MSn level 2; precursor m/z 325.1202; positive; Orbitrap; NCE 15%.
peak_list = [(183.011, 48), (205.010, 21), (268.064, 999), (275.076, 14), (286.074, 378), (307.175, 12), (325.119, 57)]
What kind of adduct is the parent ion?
[M+H]+
Mass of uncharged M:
324.1144
Formulas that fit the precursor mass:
C16H21FN2S2 (-0.3 ppm), C15H23ClF2OS (+0.9 ppm), C19H12N6 (+1.8 ppm), C11H13F5N6 (+2.3 ppm), C15H20N2O4S (-4.5 ppm); 31 CHNOPSFCl formulas within 5 ppm
Which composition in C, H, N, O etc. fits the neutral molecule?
C15H20N2O4S
Notes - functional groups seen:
amide, sulfonamide, benzene ring, morpholine
What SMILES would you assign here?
Cc1ccc(S(=O)(=O)N2CCOCC2)cc1C(=O)NC1CC1
